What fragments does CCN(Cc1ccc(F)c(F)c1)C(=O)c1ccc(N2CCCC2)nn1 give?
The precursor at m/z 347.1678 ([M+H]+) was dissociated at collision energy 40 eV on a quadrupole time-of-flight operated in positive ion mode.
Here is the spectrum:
70.0652	3 C4H8N+,
81.0445	4 C4H5N2+,
120.0812	17,
121.0798	4,
127.0358	100 C7H5F2+,
131.0604	5 C8H7N2+,
148.0773	22,
149.0858	5,
150.1028	10 C8H12N3+,
176.0822	34 C9H10N3O+,
219.1249	4 C11H15N4O+,
276.1309	7,
347.1681	16 C18H21F2N4O+
